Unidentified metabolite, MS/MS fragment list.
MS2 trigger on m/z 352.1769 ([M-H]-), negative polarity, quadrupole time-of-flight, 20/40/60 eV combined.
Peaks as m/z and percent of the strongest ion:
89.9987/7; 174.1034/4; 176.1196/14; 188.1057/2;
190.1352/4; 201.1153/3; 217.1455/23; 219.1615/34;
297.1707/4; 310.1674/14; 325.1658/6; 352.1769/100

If [M-H]- is correct, the neutral compound is 352.1769 + 1.0073 = 353.1842 Da.
33 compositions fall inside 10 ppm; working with C19H23N5O2 (-2.8 ppm; RDBE 11).
Can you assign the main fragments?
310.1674 C17H20N5O-, loss of C2H2O
219.1615 C12H19N4-, loss of C7H3NO2
217.1455 C12H17N4-, loss of C7H5NO2
176.1196 C10H14N3-, loss of C9H8N2O2
89.9987 C5NO-, loss of C14H22N4O
So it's C(C)(C)c1n[nH]c(C2CN(C(=O)c3cc(C#N)oc3C)CC2C2CC2)n1, which fits C19H23N5O2.
